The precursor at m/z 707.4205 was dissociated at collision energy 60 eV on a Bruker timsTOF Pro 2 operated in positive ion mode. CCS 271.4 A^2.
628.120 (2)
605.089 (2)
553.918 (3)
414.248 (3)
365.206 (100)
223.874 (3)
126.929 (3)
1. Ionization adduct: [2M+Na]+
2. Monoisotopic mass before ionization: 342.2168
3. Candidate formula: C18H26N6O
4. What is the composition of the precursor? C36H52N12NaO2+
5. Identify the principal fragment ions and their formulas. 365.206 C18H26N6NaO+
